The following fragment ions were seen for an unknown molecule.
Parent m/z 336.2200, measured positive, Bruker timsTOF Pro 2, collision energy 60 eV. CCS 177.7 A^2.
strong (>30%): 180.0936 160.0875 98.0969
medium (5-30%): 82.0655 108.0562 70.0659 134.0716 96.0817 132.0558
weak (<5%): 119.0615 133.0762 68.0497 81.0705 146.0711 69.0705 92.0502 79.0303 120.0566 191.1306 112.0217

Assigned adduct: [M+H]+. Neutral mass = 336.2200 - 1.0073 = 335.2127 Da.
Taking C17H26FN5O from the 16 candidates at 10 ppm (+1.7 ppm error, RDBE 7).
With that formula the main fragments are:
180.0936 C9H11FN3+, loss of C8H16N2O
134.0716 C7H8N3+, loss of C10H19FN2O
133.0762 C8H9N2+, loss of C9H18FN3O
132.0558 C7H6N3+, loss of C10H21FN2O
98.0969 C6H12N+, loss of C11H15FN4O
96.0817 C6H10N+, loss of C11H17FN4O
82.0655 C5H8N+, loss of C12H19FN4O
70.0659 C4H8N+, loss of C13H19FN4O; pyrrolinium (proline/pyrrolidine immonium)
68.0497 C4H6N+, loss of C13H21FN4O
Matched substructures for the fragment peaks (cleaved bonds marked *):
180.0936 *CC1CC(F)CN1c1ccncn1
98.0969 *C1CCCNC1C
96.0817 *C1CCCNC1C
82.0655 *C1CCCNC1*
We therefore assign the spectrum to FC1CC(CN(C)C(=O)C2CCCNC2C)N(c2ccncn2)C1, a compound of formula C17H26FN5O.
